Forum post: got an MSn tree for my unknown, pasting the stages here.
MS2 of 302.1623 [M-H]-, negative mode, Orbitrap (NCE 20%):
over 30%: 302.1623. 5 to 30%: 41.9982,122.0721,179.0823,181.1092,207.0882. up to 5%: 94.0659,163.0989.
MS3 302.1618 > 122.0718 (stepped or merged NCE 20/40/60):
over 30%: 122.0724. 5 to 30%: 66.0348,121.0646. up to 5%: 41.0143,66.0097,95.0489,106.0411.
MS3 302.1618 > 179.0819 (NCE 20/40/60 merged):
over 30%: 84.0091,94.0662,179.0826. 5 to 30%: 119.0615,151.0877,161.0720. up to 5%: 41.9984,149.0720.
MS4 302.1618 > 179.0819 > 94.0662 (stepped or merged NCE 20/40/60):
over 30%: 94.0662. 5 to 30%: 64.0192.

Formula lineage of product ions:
C15H20N5O2- -(C9H12N2O2)-> C6H8N3-
C15H20N5O2- -(C6H9N3)-> C9H11N2O2- -(C3H3NO2)-> C6H8N-
formula	C15H21N5O2
smiles	C(=O)(NCC1CCC(c2n[nH]c(C)n2)O1)c1[nH]c(C)cc1C
